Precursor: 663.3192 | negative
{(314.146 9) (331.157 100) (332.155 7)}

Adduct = [2M-H]-
Formula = C20H20N4O
Fragments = 331.157 C20H19N4O-
Instrument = Bruker timsTOF Pro 2
Collision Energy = 40 eV
Ccs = 251.8
